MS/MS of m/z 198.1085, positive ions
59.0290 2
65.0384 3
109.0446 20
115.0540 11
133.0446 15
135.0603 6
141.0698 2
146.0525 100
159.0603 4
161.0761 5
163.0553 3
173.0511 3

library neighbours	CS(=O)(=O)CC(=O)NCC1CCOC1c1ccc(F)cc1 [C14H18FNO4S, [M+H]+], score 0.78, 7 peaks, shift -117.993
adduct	[M+H]+
formula	C11H13F2N
precursor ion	C11H14F2N+
name	Mofegiline
smiles	NCC(=CF)CCc1ccc(F)cc1
instrument	Orbitrap ID-X
collision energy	NCE 60%
